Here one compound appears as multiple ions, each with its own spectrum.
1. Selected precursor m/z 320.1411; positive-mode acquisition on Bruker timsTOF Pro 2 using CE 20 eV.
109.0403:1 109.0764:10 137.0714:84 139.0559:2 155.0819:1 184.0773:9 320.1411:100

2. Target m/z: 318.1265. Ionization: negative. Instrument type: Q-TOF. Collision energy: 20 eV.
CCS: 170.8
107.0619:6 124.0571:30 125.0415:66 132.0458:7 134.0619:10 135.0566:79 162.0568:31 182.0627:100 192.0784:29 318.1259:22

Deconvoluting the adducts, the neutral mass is 319.1338 from 320.1411 as [M+H]+, 319.1338 from 318.1265 as [M-H]-.
{"formula": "C16H18FN3O3", "fragments": "from the [M-H]- precursor, 182.0627 C9H9FNO2-; 135.0566 C7H7N2O-; 132.0458 C8H6NO-; 125.0415 C7H6FO-; 124.0571 C7H7FN-", "smiles": "Cc1ccc(F)c(OCC(=O)NC2(c3ncc[nH]3)CCOC2)c1"}
